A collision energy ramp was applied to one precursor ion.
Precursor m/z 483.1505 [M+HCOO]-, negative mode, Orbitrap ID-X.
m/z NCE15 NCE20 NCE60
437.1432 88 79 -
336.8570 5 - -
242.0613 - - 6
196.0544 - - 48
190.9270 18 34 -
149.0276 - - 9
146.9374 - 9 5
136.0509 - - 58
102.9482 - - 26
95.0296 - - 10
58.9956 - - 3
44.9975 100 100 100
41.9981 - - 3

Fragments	437.1432 C23H22FN4O2S-, 196.0544 C8H10N3OS-, 136.0509 C6H6N3O-
Formula	C23H23FN4O2S
Smiles	CC(NC(=O)c1ccc(Oc2nccnc2N2CCSCC2)cc1)c1ccc(F)cc1
